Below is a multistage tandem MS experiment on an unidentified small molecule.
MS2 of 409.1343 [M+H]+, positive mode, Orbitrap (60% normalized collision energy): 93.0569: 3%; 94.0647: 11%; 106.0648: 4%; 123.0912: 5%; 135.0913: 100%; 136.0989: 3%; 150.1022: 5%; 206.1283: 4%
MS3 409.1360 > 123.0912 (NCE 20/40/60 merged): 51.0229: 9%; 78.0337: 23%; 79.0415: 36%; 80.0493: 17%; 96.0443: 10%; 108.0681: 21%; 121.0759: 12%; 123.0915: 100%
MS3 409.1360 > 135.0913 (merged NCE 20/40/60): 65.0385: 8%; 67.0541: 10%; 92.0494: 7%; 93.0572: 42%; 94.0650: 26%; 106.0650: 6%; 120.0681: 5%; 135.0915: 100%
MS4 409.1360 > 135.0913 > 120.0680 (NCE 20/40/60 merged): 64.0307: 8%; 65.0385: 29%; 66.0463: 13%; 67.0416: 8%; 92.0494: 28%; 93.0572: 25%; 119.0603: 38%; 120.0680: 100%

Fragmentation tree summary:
C18H25N4O3S2+ -(C11H14N2O3S2)-> C7H11N2+
C18H25N4O3S2+ -(C10H14N2O3S2)-> C8H11N2+ -(CH3)-> C7H8N2+
Question: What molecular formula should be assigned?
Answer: C18H24N4O3S2
Question: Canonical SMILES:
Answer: C1(C(=O)NCc2ccc(N(C)C)nc2)CCN(S(=O)(=O)c2cccs2)CC1
